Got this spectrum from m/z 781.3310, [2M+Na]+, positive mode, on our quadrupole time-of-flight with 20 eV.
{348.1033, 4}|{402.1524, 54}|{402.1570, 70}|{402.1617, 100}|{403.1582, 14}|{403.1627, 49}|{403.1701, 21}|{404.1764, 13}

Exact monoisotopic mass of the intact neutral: 379.1696. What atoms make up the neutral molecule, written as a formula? C22H22FN3O2.
